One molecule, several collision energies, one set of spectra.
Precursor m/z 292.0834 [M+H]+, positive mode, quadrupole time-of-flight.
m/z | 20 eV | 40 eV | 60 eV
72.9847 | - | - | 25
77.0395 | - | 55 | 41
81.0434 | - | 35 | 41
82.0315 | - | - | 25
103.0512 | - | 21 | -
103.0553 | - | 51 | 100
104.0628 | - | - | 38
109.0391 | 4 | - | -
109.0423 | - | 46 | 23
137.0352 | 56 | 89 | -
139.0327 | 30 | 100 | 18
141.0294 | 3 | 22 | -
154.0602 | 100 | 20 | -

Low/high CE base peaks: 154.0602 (C6H8N3O2+) / 103.0553 (C8H7+).
1. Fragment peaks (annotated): 154.0602 C6H8N3O2+; 137.0352 C6H5N2O2+; 104.0628 C8H8+; 103.0553 C8H7+; 77.0395 C6H5+
2. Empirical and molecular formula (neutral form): C14H14ClN3O2
3. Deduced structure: COc1ccc(C(=O)NC(C)c2cccc(Cl)c2)nn1
